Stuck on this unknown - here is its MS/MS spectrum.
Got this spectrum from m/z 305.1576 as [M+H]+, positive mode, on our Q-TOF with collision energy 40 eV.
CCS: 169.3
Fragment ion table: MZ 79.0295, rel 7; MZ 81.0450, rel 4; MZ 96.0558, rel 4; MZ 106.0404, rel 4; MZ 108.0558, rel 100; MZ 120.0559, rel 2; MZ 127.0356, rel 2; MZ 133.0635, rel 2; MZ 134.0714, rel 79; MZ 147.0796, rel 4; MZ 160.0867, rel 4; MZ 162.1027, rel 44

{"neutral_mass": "304.1500", "precursor_ion": "C16H19F2N4+", "fragments": "162.1027 C9H12N3+, 160.0867 C9H10N3+, 147.0796 C8H9N3+, 134.0714 C7H8N3+, 108.0558 C5H6N3+, 106.0404 C5H4N3+, 96.0558 C4H6N3+, 79.0295 C4H3N2+", "formula": "C16H18F2N4", "rdbe": "9", "groups": "secondary amine; aniline nitrogen; benzene ring; piperidine; pyrimidine; aryl fluoride", "smiles": "Fc1ccc(F)c(CNC2CCN(c3ncccn3)CC2)c1"}
